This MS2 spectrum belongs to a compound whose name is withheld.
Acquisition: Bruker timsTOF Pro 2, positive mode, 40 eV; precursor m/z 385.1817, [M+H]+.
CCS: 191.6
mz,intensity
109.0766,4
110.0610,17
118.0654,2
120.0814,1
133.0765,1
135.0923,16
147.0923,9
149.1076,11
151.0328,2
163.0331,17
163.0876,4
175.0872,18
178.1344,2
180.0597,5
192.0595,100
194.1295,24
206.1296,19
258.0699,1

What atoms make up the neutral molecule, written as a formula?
C19H24N6OS
Suggested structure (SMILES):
Cc1nc(NCC2CC(=O)N(C)C2c2cnn(C)c2C)c2c(C)csc2n1
